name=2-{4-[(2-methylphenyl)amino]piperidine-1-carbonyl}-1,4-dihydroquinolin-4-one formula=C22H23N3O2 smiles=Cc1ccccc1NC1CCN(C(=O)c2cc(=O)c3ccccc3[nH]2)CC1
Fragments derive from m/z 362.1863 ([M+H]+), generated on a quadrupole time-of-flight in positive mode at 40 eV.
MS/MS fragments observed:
<peaks>
144.0450[1.00]
255.1135[0.21]
172.0397[0.11]
162.0555[0.08]
201.0663[0.06]
261.1031[0.02]
</peaks>
CCS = 182.7
